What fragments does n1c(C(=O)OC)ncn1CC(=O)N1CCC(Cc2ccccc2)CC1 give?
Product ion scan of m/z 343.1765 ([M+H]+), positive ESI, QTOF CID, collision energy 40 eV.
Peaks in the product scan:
strong (>30%): 311.151 [C17H19N4O2+] 188.144 [C13H18N+] 174.129 [C12H16N+]
medium (5-30%): 283.156 [C16H19N4O+] 269.138 216.139 [C14H18NO+] 200.108 [C13H14NO+] 157.102 [C12H13+] 155.086 [C12H11+] 129.071 [C10H9+] 91.055 [C7H7+] 82.066 [C5H8N+]
Ion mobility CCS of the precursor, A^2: 191.8
